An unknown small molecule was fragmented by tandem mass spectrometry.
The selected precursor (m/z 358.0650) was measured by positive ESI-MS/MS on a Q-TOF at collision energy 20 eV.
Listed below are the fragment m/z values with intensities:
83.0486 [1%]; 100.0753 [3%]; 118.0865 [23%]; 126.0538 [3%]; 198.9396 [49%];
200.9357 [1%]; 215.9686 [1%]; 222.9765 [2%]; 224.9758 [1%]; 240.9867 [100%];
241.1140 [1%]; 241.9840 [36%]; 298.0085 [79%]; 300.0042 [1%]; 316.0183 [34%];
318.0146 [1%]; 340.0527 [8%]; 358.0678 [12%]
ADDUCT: [M+H]+
FORMULA: C15H20BrNO4
GROUPS: carboxylic acid; amide; benzene ring; aryl bromide
SMILES: CC(C)Oc1cc(Br)ccc1C(=O)NC(C)C(C)C(=O)O
NAME: 3-{[4-bromo-2-(propan-2-yloxy)phenyl]formamido}-2-methylbutanoic acid
